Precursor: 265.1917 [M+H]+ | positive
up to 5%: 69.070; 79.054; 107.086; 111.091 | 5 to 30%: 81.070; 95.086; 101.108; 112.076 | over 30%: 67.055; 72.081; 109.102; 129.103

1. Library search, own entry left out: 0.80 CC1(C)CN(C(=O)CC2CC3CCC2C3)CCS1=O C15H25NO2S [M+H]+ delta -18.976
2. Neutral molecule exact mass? 264.1838
3. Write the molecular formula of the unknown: C15H24N2O2
4. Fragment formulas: 129.103 C6H13N2O+; 109.102 C8H13+; 72.081 C4H10N+
5. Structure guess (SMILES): CC1(C)CNC(=O)C1NC(=O)CC1CC2CCC1C2
6. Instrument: Bruker timsTOF Pro 2
7. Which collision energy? 40 eV
8. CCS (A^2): 166.4
